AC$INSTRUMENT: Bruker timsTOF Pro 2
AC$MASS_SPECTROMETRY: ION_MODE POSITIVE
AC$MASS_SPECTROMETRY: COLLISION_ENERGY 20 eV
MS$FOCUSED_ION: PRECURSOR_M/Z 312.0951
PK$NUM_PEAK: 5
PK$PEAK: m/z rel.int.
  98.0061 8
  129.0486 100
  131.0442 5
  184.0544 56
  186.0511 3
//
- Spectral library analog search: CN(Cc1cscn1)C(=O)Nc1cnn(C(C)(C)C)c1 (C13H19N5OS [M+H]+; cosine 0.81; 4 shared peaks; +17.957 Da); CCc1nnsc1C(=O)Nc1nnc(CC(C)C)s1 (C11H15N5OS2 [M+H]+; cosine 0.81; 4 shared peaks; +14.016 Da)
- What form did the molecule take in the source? [M+H]+
- Formulas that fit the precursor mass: C12H17N5OS2 (+1.2 ppm), C9H13ClF3N7 (+1.7 ppm), C8H17ClF3N3O4 (+6.0 ppm), C11H14ClN7O2 (-6.2 ppm), C10H17NO10 (+8.3 ppm); 50 CHNOPSFCl formulas within 10 ppm
- Which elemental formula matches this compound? C12H17N5OS2
- Which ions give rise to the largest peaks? 184.0544 C7H10N3OS+; 129.0486 C5H9N2S+; 98.0061 C4H4NS+
- Number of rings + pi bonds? 7
- Proposed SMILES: CN(Cc1cscn1)C(=O)Nc1nnc(C(C)(C)C)s1
